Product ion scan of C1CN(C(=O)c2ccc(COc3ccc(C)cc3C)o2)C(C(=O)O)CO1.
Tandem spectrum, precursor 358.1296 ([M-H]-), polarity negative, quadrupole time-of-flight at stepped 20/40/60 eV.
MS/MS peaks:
[80.0270,2]
[121.0655,100]
[124.0164,8]
[186.0691,2]
[201.0926,5]
[237.0642,4]
[245.0822,60]
[314.1401,4]
[358.1308,15]
CCS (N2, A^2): 187.8
